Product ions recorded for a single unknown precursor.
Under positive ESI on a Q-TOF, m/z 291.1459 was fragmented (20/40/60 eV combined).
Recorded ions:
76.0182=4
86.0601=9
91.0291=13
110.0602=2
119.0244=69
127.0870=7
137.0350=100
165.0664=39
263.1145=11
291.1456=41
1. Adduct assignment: [M+H]+
2. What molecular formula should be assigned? C14H18N4O3
3. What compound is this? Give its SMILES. CCOc1ccc(NC(=O)N(C)c2c(C)noc2C)cn1
